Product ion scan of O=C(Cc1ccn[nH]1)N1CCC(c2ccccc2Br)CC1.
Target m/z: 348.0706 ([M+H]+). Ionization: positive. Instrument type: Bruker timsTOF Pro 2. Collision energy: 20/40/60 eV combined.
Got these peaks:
mz	intensity	label
81.0457	20	C4H5N2+
116.0628	2	C9H8+
129.0703	6	C10H9+
144.0942	3	C11H12+
168.9654	4	C7H6Br+
240.0386	92	C11H15BrN+
348.0708	100	C16H19BrN3O+
Ion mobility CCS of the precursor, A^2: 174.9
